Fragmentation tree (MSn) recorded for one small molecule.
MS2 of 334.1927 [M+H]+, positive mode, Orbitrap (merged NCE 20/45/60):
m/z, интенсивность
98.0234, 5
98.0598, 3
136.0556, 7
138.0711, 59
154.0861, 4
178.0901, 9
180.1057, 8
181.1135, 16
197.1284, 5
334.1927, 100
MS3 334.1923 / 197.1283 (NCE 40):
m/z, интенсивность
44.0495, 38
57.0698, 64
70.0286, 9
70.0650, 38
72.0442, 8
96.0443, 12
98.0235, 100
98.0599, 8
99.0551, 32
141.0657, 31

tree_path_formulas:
C18H25FN3O2+, minus C8H8FN gives C10H17N2O2+
Formula	C18H24FN3O2
Smiles	CC(C)CN1C(=O)CC(N2CCN(c3ccc(F)cc3)CC2)C1=O
